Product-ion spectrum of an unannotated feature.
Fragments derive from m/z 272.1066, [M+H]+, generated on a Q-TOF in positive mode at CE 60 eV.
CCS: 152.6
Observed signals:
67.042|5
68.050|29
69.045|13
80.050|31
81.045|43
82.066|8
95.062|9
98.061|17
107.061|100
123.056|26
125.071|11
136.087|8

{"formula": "C11H17N3O3S", "smiles": "O=S(=O)(C1CC1)N1CCOC(Cn2cccn2)C1"}
